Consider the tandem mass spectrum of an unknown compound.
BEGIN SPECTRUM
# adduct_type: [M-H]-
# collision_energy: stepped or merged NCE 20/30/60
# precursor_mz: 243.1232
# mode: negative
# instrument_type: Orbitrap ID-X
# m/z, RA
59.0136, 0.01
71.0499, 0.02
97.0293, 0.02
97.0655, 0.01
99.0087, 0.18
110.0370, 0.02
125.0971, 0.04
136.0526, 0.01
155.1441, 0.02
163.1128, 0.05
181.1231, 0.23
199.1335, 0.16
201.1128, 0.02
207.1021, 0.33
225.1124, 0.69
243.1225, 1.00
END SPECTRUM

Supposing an [M-H]- ion, M works out to 243.1232 + 1.0073 = 244.1305 Da.
Tolerance 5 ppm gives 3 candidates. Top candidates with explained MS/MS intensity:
C12H20O5 -2.4 ppm, 82%
C8H16F4N4 -2.6 ppm, 0%
C13H21FOS +3.1 ppm, 46%
Unlike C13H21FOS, C12H20O5 can explain m/z 181.1231, namely as C11H17O2-.
The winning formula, C12H20O5, shows a -2.4 ppm deviation and RDBE 3.
Main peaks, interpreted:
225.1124 C12H17O4-, loss of water (H2O)
207.1021 C12H15O3-, loss of two waters (H4O2)
199.1335 C11H19O3-, loss of carbon dioxide (CO2)
181.1231 C11H17O2-, loss of CH2O3
163.1128 C11H15O-, loss of CH4O4
125.0971 C8H13O-, loss of C4H6O4
99.0087 C4H3O3-, loss of C8H16O2
Proposed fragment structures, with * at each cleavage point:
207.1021 *C(=O)CCCCCCCC(=O)CCC(*)=O
99.0087 *C(=O)CCC(=O)O
The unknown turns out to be 4-Oxododecanedioic acid; its formula is C12H20O5 and its SMILES is O=C(CCCCCCCC(=O)O)CCC(=O)O.
